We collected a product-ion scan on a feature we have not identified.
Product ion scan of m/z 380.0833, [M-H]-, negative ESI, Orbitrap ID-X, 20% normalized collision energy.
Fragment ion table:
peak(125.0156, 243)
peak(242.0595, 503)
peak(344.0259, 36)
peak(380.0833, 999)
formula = C17H20ClN3O3S
groups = lactam, sulfonamide, benzene ring, aryl chloride
smiles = CN1CCCn2cc(S(=O)(=O)NCCc3ccc(Cl)cc3)cc2C1=O
name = N-[2-(4-CHLOROPHENYL)ETHYL]-2-METHYL-1-OXO-1H,2H,3H,4H,5H-PYRROLO[1,2-A][1,4]DIAZEPINE-8-SULFONAMIDE
